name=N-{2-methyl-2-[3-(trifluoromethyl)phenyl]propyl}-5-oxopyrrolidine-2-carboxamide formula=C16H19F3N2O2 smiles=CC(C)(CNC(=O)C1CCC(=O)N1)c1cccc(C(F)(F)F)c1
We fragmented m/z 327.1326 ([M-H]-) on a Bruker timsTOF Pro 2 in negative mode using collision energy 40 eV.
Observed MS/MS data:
[82.032 , 3; 139.051 , 10 [C6H7N2O2-]; 167.068 , 15 [C10H9F2-]; 187.074 , 100 [C10H10F3-]; 188.084 , 2; 327.132 , 3 [C16H18F3N2O2-]]
